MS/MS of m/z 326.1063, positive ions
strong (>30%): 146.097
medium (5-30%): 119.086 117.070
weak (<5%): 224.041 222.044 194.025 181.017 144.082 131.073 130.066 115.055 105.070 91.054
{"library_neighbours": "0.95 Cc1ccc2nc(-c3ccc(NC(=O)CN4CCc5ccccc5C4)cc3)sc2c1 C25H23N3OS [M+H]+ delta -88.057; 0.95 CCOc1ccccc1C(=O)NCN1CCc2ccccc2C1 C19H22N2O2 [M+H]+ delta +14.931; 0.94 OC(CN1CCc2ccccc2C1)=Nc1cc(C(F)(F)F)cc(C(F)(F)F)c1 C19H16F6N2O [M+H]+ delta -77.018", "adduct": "[M+H]+", "formula": "C18H16ClN3O", "smiles": "O=c1[nH]c(CN2CCc3ccccc3C2)nc2cc(Cl)ccc12", "instrument": "Bruker timsTOF Pro 2", "collision_energy": "40 eV", "ccs": "177.1"}
